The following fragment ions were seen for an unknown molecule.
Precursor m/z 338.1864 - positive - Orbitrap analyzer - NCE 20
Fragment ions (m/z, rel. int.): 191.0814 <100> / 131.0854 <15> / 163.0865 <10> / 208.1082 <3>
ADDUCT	[M+H]+
NEUTRAL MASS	337.1790
FORMULA	C20H23N3O2
SMILES	CC(C(=O)NC1CCCc2ccccc21)n1nc2c(cc1=O)CCC2
